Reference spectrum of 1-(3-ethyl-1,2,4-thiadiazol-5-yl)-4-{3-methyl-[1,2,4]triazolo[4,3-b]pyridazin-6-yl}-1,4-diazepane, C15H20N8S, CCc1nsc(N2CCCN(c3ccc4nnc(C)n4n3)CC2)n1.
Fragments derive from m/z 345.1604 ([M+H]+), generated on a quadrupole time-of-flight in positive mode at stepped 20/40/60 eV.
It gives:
LARGE (30-100%): 345.161 [C15H21N8S+] | MEDIUM (5-30%): 135.067 [C6H7N4+] 162.078 [C7H8N5+] 188.094 [C9H10N5+] 190.110 [C9H12N5+] 258.146 | SMALL (0-5%): 176.094 [C8H10N5+]
